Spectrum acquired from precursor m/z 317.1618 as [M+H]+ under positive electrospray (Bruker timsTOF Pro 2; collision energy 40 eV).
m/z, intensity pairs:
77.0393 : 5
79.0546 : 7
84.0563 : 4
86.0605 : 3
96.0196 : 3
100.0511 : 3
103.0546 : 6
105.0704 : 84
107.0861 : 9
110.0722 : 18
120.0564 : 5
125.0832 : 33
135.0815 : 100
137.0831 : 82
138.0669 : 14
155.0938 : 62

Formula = C16H20N4O3
Smiles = COc1ccc(C)cc1CC(=O)NC1CCOC1c1ncn[nH]1
